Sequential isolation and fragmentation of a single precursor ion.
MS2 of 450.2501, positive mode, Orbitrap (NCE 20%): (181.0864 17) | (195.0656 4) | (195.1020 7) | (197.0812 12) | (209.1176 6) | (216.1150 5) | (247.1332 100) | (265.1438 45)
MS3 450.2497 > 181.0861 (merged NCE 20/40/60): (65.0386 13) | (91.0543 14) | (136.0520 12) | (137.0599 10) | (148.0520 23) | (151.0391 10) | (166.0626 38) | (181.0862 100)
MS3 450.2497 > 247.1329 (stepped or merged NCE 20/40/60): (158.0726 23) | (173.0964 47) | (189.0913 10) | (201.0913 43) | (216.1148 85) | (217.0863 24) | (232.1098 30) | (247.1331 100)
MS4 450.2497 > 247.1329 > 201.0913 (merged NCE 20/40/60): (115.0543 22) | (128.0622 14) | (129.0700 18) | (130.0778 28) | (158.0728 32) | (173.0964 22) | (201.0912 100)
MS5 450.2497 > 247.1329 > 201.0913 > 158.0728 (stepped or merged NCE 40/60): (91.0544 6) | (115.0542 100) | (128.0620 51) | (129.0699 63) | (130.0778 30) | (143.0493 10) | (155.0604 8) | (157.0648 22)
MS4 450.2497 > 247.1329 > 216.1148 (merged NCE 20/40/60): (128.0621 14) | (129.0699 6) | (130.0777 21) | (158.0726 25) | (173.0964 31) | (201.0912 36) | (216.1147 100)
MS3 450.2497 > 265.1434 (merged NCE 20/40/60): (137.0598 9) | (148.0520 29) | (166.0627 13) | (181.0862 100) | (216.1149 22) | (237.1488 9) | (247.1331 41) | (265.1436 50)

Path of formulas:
C24H36NO7+ -(C14H23NO4)-> C10H13O3+
C24H36NO7+ -(C9H17NO4)-> C15H19O3+ -(C2H6O)-> C13H13O2+ -(C2H3O)-> C11H10O+
C24H36NO7+ -(C9H17NO4)-> C15H19O3+ -(CH3O)-> C14H16O2+
C24H36NO7+ -(C9H15NO3)-> C15H21O4+
{"adduct": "[M+NH4]+", "formula": "C24H32O7", "class": "Lignans, neolignans and related compounds > Furanoid lignans > Tetrahydrofuran lignans", "smiles": "COc1cc(C2OC(c3cc(OC)c(OC)c(OC)c3)C(C)C2C)cc(OC)c1OC", "name": "(2R,3R,4R,5R)-3,4-dimethyl-2,5-bis(3,4,5-trimethoxyphenyl)oxolane", "reported_from": "Virola surinamensis, Piper solmsianum and others"}
